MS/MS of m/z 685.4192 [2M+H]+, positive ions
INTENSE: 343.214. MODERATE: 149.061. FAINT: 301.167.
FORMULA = C19H26N4O2
FRAGMENTS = 343.214 C19H27N4O2+; 301.167 C16H21N4O2+; 149.061 C9H9O2+
NAME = 1-(3-methoxy-4-methylbenzoyl)-4-[4-(propan-2-yl)-4H-1,2,4-triazol-3-yl]piperidine
SMILES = COc1cc(C(=O)N2CCC(c3nncn3C(C)C)CC2)ccc1C
INSTRUMENT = Bruker timsTOF Pro 2
COLLISION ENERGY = 40 eV
CCS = 267.1
